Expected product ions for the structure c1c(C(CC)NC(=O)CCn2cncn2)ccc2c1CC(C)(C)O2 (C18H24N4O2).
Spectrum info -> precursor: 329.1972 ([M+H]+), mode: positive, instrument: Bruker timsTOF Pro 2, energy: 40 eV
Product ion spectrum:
tall (over 30%): [189.128]
medium (5 to 30%): [161.097 147.081 107.050]
short (up to 5%): [134.073 133.066 121.066 95.086]
CCS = 175.8
